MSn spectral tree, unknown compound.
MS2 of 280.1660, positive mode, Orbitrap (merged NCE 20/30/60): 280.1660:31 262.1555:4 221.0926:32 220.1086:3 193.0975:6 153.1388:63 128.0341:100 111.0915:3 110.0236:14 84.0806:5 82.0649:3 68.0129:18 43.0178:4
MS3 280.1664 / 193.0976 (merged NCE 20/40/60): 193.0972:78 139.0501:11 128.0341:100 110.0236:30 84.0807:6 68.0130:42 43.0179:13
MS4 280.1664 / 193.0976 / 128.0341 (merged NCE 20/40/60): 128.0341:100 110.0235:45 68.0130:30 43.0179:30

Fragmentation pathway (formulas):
C14H22N3O3+, minus C4H9NO gives C10H13N2O2+
Adduct: [M+H]+
Formula: C14H21N3O3
Name: 1-(5-methyl-1,3-oxazole-4-carbonyl)-N-propylpiperidine-3-carboxamide
Smiles: CCCNC(=O)C1CCCN(C(=O)c2ncoc2C)C1
